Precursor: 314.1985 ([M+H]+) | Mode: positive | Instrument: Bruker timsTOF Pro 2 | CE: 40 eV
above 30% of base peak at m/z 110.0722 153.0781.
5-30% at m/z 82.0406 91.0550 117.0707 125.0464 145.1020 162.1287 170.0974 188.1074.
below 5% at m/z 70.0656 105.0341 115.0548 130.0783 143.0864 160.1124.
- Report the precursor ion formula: C17H24N5O+
- Any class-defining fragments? 91.0550 = benzyl/tropylium
- From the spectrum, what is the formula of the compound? C17H23N5O
- Rings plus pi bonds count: 9
- Substructures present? urea, benzene ring, piperidine
- Please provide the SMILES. CCn1ncnc1CNC(=O)N1CCCC(c2ccccc2)C1
